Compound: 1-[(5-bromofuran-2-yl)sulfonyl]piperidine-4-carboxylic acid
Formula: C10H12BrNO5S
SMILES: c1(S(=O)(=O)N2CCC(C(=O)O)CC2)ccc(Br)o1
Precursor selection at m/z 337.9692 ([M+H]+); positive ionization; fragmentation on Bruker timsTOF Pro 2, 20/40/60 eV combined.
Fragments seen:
337.9711	15
319.9600	58
291.9642	96
237.9173	20
208.8909	100
132.9289	93
116.9344	61
82.0659	15
Collision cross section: 160.1
